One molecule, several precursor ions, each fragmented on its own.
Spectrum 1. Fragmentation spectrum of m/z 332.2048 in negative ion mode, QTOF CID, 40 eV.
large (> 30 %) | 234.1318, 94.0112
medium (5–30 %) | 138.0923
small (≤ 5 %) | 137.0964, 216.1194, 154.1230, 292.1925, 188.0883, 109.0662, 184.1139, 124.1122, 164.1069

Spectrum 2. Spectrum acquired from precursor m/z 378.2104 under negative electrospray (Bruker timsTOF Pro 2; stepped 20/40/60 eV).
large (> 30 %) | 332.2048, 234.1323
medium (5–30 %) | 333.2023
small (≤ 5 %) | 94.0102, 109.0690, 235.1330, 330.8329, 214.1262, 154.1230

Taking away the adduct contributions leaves 333.2121 from 332.2048 as [M-H]-; 333.2122 from 378.2104 as [M+HCOO]-.
FORMULA	C17H29F2NO3
FRAGMENTS	from the [M-H]- precursor, 234.1318 C11H18F2NO2-, 138.0923 C8H12NO-, 137.0964 C9H13O-, 94.0112 C2H2F2NO-
NAME	N-(1-cyclohexyl-3-hydroxypropyl)-2,2-difluoro-2-(1-hydroxycyclohexyl)acetamide
SMILES	O=C(NC(CCO)C1CCCCC1)C(F)(F)C1(O)CCCCC1
